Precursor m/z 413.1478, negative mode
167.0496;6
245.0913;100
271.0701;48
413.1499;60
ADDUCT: [M-H]-
FORMULA: C23H21F3N2O2
SMILES: CC(NC(=O)CNC(=O)Cc1cccc2ccccc12)c1cccc(C(F)(F)F)c1
NAME: 2-[2-(naphthalen-1-yl)acetamido]-N-{1-[3-(trifluoromethyl)phenyl]ethyl}acetamide
INSTRUMENT: Bruker timsTOF Pro 2
COLLISION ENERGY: 20 eV
CCS: 197.7
